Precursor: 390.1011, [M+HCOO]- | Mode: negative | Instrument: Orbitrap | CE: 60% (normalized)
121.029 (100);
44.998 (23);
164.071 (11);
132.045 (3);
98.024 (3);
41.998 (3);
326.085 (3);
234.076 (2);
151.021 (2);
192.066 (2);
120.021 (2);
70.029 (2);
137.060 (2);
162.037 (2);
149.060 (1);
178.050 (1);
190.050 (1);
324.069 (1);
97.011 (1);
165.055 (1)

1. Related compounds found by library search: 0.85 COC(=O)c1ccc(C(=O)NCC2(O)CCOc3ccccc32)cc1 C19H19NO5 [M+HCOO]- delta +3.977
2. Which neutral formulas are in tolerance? C18H19NO4S (-1.7 ppm), C22H11N5 (+4.2 ppm), C9H18F2N5O5P (+4.4 ppm); 40 CHNOPSFCl formulas within 5 ppm
3. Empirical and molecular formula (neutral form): C18H19NO4S
4. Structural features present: ester, amide, alcohol, methoxy, benzene ring, thiophene
5. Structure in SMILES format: COC(=O)c1ccc(C(=O)NCC2(O)CCCc3sccc32)cc1
